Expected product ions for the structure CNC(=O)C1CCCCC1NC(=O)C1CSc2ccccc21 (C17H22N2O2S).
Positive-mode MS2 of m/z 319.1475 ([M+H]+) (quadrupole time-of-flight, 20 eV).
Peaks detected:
[81.070, 0.02]; [109.065, 0.33]; [126.092, 0.03]; [127.075, 0.02]; [288.106, 1.00]; [290.104, 0.08]; [319.148, 0.03]
